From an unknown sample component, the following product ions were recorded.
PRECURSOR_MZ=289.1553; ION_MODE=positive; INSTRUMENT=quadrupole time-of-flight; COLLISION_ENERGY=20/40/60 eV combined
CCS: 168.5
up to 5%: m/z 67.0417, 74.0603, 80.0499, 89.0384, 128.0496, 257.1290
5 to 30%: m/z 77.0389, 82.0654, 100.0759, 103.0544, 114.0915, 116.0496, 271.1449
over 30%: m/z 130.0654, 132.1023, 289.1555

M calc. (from [M+H]+): 289.1553 - 1.0073 = 288.1480 Da
Filtering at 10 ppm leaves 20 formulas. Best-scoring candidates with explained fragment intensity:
C7H22FN6O3P +1.8 ppm, 82%
C16H20N2O3 +2.2 ppm, 100%
C10H21N6O2P +5.8 ppm, 78%
C16H20N2O3 is favoured by the fragmentation data (+2.2 ppm; RDBE 8).
So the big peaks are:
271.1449 C16H19N2O2+, loss of water (H2O)
132.1023 C6H14NO2+, loss of C10H7NO
130.0654 C9H8N+, loss of C7H13NO3
114.0915 C6H12NO+, loss of C10H9NO2
103.0544 C8H7+, loss of C8H14N2O3
100.0759 C5H10NO+, loss of C11H11NO2
82.0654 C5H8N+, loss of C11H13NO3
Possible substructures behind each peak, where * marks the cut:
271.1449 *CC1CC(OC)CN1C(=O)CCc1ccc(C#N)cc1
132.1023 *N1CC(OC)CC1CO
130.0654 *CCc1ccc(C#N)cc1
114.0915 *CC1CC(OC)CN1*
Solution: 4-{3-[(2S,4R)-2-(hydroxymethyl)-4-methoxypyrrolidin-1-yl]-3-oxopropyl}benzonitrile (C16H20N2O3), SMILES COC1CC(CO)N(C(=O)CCc2ccc(C#N)cc2)C1.
